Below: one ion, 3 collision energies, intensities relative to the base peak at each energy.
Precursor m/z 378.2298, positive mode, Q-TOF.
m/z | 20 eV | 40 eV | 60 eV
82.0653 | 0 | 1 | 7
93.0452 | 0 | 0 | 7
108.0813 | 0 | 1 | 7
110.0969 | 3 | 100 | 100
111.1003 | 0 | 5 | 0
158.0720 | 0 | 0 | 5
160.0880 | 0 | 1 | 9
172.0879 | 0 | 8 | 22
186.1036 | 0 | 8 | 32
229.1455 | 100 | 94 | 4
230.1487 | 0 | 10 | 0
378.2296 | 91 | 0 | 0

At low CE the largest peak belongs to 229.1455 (C13H17N4+); by high CE, 110.0969 (C7H12N+) is largest.
Anyone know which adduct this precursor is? [M+H]+. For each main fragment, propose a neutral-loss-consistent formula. 229.1455 C13H17N4+, 186.1036 C11H12N3+, 172.0879 C10H10N3+, 110.0969 C7H12N+. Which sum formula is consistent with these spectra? C22H27N5O. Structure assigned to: N-(2,4-dimethylphenyl)-2-(4-{[1,2,4]triazolo[4,3-a]pyridin-3-yl}piperidin-1-yl)propanamide. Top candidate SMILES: Cc1ccc(NC(=O)C(C)N2CCC(c3nnc4ccccn34)CC2)c(C)c1.
